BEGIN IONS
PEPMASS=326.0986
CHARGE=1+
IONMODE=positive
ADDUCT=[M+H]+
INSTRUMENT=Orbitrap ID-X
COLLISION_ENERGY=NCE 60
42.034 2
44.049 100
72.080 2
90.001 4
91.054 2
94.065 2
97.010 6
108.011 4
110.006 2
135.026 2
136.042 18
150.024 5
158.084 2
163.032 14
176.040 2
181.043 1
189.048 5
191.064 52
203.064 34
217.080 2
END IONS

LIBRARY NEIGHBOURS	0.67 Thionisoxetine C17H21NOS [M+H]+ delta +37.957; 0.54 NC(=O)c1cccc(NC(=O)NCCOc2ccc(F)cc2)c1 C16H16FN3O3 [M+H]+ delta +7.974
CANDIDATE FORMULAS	C13H15N3O7 (+1.0 ppm), C14H19N3O2S2 (-1.7 ppm), C11H20NO8P (-4.1 ppm), C8H15F4N3O6 (+5.0 ppm); 32 CHNOPSFCl formulas within 5 ppm
FORMULA	C14H19N3O2S2
SMILES	c1(C2CC2)cc(-c2ccsc2)nn1CCNS(=O)(=O)CC
